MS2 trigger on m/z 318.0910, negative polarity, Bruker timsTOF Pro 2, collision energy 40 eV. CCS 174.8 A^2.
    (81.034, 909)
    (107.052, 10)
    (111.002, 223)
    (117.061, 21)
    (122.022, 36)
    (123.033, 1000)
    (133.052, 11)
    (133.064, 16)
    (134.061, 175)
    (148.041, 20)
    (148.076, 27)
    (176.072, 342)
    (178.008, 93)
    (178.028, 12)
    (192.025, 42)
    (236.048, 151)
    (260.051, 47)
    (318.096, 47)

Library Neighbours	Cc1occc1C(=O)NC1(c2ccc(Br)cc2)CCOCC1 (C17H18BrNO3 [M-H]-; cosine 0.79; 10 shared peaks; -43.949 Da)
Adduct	[M-H]-
Neutral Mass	319.0975
Formula	C17H18ClNO3
Smiles	Cc1occc1C(=O)NC1(c2ccc(Cl)cc2)CCOCC1
